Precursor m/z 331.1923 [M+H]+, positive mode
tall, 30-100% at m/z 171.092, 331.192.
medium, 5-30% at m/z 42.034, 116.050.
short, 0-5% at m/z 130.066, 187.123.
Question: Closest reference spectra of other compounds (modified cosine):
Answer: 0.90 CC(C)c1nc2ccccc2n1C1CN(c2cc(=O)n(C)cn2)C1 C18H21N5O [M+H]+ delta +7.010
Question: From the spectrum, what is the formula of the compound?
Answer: C21H22N4
Question: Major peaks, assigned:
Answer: 171.092 C11H11N2+; 116.050 C8H6N+; 42.034 C2H4N+
Question: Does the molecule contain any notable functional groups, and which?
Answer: tertiary amine, nitrile, benzene ring, imidazole
Question: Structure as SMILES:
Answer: c1cccc2c1nc(C(C)C)n2C1CN(Cc2cccc(C#N)c2)C1
Question: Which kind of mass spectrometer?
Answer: Orbitrap ID-X
Question: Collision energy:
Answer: NCE 20
